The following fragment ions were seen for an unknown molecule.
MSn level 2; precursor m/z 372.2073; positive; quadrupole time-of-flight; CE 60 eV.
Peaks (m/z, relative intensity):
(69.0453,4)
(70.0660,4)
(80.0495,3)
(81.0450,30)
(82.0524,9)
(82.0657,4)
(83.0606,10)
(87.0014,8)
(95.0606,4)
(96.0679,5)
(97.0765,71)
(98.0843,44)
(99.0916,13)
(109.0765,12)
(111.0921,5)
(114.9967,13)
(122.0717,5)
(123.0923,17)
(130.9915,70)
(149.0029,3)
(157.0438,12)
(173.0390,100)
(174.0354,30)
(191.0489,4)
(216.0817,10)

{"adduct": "[M+H]+", "formula": "C16H29N5O3S", "smiles": "CCN(CC)C(=O)CN1CCN(S(=O)(=O)c2cn(C(C)C)cn2)CC1", "name": "N,N-diethyl-2-(4-{[1-(propan-2-yl)-1H-imidazol-4-yl]sulfonyl}piperazin-1-yl)acetamide"}
